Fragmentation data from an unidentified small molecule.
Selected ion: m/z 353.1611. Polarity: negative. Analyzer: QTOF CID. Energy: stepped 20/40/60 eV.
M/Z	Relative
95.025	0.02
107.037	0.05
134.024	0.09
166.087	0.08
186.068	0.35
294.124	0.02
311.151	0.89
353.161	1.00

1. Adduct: [M-H]-
2. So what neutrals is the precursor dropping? C2H2O (ketene) to 311.151
3. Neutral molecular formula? C19H22N4O3
4. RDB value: 11
5. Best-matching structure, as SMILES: CC(=O)NC(C(=O)Nc1ccc(Oc2cnccn2)cc1)C1CCCC1
6. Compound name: 2-cyclopentyl-2-acetamido-N-[4-(pyrazin-2-yloxy)phenyl]acetamide
